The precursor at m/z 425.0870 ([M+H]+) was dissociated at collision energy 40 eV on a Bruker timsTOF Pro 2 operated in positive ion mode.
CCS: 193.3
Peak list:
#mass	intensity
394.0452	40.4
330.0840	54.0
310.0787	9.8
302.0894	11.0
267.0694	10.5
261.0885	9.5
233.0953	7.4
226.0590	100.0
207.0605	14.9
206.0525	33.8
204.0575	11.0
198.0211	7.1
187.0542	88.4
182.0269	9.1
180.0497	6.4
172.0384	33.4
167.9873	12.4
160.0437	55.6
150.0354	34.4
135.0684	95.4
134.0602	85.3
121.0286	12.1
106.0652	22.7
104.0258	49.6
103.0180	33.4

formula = C18H15F3N4O3S
smiles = c1cc(S(=O)(=O)Nc2cnn(-c3ccccc3)c2C(F)(F)F)ccc1C(=O)NC
